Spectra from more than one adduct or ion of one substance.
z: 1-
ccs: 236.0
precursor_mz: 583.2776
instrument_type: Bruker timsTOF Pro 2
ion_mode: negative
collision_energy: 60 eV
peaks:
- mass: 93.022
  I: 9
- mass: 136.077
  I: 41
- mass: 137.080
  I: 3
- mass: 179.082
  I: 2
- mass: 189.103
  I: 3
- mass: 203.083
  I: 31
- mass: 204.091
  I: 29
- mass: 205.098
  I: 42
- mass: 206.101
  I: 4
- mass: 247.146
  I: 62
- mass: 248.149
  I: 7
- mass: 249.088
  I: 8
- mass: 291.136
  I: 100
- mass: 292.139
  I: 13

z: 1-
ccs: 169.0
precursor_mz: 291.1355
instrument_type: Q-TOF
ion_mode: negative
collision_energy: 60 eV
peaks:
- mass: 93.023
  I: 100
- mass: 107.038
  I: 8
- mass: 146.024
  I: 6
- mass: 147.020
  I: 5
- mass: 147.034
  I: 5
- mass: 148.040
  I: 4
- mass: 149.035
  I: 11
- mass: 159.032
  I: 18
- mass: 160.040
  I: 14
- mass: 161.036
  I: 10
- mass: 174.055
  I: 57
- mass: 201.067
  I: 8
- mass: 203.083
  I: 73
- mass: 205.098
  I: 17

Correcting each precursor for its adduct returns 292.1424 from 583.2776 as [2M-H]-; 292.1428 from 291.1355 as [M-H]-.
FORMULA: C15H20N2O4
FRAGMENTS: from the [M-H]- precursor, 205.098 C11H13N2O2-, 203.083 C11H11N2O2-, 174.055 C10H8NO2-, 159.032 C9H5NO2-, 93.023 C5H3NO-
SMILES: CC(C)Oc1cncc(C(=O)N2CCC(C(=O)O)CC2)c1
